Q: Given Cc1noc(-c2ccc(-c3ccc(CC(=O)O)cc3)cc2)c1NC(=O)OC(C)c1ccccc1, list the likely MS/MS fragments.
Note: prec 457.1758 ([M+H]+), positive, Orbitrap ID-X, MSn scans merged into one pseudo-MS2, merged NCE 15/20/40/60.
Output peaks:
# s [> 30 %]
105.0697 [C8H9+]
# m [5–30 %]
51.0229 79.0541 [C6H7+] 95.0490 165.0699 [C13H9+] 239.0704 264.1018 [C17H14NO2+] 309.1235 [C18H17N2O3+]
